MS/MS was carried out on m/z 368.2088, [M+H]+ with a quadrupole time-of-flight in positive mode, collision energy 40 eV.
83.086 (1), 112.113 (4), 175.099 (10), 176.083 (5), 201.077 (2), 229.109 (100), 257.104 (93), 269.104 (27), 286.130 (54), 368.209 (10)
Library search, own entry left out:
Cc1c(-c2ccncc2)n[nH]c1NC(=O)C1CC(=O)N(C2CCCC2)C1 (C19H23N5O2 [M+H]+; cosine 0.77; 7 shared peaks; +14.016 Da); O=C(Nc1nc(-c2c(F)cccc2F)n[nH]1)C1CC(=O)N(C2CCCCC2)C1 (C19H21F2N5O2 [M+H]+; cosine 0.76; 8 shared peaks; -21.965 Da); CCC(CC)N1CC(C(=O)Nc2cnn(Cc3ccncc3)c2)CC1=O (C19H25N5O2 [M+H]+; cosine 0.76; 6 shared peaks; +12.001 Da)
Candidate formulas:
C20H25N5O2 (+1.9 ppm), C16H30FNO7 (+2.4 ppm), C17H29ClF3N3 (+3.6 ppm), C15H31FN3O4P (-5.7 ppm), C17H26F5N3 (-8.6 ppm); 35 CHNOPSFCl formulas within 10 ppm
Write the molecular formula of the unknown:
C20H25N5O2
Annotate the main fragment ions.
286.130 C14H16N5O2+; 269.104 C14H13N4O2+; 257.104 C13H13N4O2+; 229.109 C12H13N4O+; 175.099 C9H11N4+
Identify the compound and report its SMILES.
Cn1cnnc1-c1ccc(NC(=O)C2CC(=O)N(C3CCCCC3)C2)cc1
